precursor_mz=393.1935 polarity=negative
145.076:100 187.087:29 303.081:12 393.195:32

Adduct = [M+HCOO]-
Neutral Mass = 348.1950
Formula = C21H24N4O
Smiles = CCc1nc2ccccc2n1CC(O)Cn1cnc2cc(C)c(C)cc21
Instrument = Bruker timsTOF Pro 2
Collision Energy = 20 eV
Ccs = 195.8
